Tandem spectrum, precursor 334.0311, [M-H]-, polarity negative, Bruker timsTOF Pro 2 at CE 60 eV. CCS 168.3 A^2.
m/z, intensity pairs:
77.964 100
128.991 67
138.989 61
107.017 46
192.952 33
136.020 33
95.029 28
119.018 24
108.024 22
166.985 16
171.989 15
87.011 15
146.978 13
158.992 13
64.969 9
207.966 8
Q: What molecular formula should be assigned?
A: C13H15ClFNO4S
Q: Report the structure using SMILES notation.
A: CCC1C(C(=O)O)CCN1S(=O)(=O)c1ccc(F)cc1Cl
